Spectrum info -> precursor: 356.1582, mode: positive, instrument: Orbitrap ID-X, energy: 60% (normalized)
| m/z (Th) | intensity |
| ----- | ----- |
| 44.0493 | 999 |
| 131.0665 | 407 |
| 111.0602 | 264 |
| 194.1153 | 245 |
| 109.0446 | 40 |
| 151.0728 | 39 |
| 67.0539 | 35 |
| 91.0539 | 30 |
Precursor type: [M+H]+
Formula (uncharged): C17H20F3N3O2
Tentative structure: CN(Cc1nnc(-c2ccccc2O)o1)C1CCC(C(F)(F)F)CC1
